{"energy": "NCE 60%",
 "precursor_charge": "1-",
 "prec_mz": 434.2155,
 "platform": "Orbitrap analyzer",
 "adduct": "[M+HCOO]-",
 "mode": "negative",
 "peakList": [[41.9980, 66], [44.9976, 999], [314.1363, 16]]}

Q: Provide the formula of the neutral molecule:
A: C18H27N7O3
Q: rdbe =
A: 9
Q: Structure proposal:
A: CC(NC(=O)OC(C)(C)C)C(=O)NCc1nnc2ccc(N3CCCC3)nn12
